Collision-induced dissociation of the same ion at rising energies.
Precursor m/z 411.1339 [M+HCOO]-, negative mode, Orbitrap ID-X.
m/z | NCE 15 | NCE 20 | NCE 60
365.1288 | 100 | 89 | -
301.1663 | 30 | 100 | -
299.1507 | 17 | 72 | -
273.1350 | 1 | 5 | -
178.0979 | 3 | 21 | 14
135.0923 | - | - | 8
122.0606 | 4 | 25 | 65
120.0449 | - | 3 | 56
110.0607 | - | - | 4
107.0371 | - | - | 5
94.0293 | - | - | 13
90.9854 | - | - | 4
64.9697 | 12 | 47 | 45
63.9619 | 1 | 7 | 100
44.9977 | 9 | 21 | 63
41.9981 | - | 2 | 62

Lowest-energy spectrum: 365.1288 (C16H21N4O4S-) on top. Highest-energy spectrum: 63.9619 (O2S-) on top.
Question: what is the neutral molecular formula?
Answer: C16H22N4O4S
Question: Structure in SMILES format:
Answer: C1CC(C(N)=O)C2(CN(C(=O)c3ccc(NC(C)C)nc3)C2)S1(=O)=O
